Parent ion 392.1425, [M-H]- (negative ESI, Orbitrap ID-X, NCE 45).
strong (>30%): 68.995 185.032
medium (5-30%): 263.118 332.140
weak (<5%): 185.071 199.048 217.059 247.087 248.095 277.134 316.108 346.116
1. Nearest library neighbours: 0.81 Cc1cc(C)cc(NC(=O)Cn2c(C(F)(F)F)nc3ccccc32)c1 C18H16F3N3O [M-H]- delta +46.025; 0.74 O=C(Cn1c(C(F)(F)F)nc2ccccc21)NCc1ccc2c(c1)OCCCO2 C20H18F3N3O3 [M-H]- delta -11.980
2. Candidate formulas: C19H25Cl2N5 (+2.7 ppm), C14H19N9O5 (-2.9 ppm), C22H23N3O2S (-3.4 ppm), C18H24F4NO2P (+4.3 ppm); 63 CHNOPSFCl formulas within 5 ppm
3. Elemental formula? C22H23N3O2S
4. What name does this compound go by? N-(3-METHOXYPHENYL)-6-METHYL-2-(THIOMORPHOLINE-4-CARBONYL)QUINOLIN-4-AMINE
5. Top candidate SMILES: COc1cccc(Nc2cc(C(=O)N3CCSCC3)nc3ccc(C)cc23)c1
